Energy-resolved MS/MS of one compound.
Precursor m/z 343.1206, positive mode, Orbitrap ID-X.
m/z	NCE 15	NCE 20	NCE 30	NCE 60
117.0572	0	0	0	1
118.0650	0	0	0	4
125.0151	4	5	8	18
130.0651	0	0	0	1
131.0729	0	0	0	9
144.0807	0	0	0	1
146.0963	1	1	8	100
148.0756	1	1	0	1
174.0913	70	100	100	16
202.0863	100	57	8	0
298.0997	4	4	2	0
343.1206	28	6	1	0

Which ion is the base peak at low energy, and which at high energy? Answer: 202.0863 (C12H12NO2+) and 146.0963 (C10H12N+), respectively.
Q: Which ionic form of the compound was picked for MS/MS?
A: [M+H]+
Q: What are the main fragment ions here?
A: 202.0863 C12H12NO2+, 174.0913 C11H12NO+, 146.0963 C10H12N+, 125.0151 C7H6Cl+
Q: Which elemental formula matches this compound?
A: C19H19ClN2O2
Q: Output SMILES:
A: CC1(C)C(=O)N(CC(=O)NCc2ccccc2Cl)c2ccccc21
Q: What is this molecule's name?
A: N-[(2-CHLOROPHENYL)METHYL]-2-(3,3-DIMETHYL-2-OXO-2,3-DIHYDRO-1H-INDOL-1-YL)ACETAMIDE
